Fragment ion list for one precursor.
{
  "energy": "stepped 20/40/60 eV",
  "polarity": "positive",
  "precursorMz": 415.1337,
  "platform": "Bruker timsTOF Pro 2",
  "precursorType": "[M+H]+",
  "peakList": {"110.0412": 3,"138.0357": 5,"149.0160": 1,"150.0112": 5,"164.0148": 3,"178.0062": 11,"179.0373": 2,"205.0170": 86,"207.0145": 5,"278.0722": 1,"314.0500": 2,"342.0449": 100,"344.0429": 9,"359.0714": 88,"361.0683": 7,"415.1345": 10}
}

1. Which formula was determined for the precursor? C21H21ClFN4O2+
2. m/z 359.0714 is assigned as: C17H13ClFN4O2+
3. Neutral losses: C4H8 (butene) to 359.0714
4. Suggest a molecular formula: C21H20ClFN4O2
5. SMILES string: CC(C)(C)n1cc(C(=O)Nc2ccc(F)c(C(N)=O)c2)c(-c2ccccc2Cl)n1
